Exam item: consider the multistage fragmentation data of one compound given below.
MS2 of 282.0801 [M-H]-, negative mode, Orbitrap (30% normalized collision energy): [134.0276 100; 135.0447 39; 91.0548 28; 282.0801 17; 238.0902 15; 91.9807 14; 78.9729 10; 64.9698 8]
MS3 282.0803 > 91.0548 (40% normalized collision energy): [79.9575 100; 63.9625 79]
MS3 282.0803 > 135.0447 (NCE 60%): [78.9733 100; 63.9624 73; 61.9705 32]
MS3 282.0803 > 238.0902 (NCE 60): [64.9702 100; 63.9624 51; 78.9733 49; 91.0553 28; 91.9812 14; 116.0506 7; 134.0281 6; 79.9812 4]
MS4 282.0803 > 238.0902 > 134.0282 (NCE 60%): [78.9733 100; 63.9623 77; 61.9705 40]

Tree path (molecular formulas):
C13H16NO4S- -(C6H9NO4S)-> C7H7-
C13H16NO4S- -(C5H9NO2S)-> C8H7O2-
C13H16NO4S- -(CO2)-> C12H16NO2S- -(C8H8)-> C4H8NO2S-
{"formula": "C13H17NO4S", "smiles": "c1c(CCNS(=O)(=O)CC2CC2)cccc1C(=O)O"}
